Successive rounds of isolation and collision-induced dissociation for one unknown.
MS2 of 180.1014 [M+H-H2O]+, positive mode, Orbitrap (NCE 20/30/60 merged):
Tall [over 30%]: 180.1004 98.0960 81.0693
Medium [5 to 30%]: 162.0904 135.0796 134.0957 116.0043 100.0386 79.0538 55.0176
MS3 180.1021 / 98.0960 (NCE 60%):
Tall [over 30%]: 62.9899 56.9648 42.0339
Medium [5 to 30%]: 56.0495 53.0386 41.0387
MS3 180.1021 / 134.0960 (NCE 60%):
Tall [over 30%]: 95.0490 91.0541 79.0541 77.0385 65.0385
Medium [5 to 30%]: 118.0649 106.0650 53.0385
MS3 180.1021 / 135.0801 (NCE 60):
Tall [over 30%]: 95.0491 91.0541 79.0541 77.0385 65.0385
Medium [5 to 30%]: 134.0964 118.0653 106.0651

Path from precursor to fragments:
C10H14NO2+, minus C4H2O2 gives C6H12N+
C10H14NO2+, minus CH2O2 gives C9H12N+
C10H14NO2+, minus CH3NO gives C9H11O+
Question: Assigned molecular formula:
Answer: C10H15NO3
Question: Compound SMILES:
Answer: CC(C)(C)c1cnc(CCC(=O)O)o1
